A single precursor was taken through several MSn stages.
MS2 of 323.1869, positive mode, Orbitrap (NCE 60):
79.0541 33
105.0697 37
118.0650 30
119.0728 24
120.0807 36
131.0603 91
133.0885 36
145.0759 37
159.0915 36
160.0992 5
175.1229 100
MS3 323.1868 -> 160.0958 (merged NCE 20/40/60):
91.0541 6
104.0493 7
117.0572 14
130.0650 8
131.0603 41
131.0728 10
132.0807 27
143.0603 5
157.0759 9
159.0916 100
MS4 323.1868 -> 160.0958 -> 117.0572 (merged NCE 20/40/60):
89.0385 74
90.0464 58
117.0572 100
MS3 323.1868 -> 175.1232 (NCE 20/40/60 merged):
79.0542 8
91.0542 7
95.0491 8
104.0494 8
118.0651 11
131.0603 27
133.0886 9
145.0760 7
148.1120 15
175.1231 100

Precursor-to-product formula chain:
C19H23N4O+ -(C8H8N2O)-> C11H15N2+
Give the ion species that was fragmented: [M+H]+
Formula: C19H22N4O
Structure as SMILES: CCN(CC)c1ccc(C=Nn2c(C)cc(C)c(C#N)c2=O)cc1
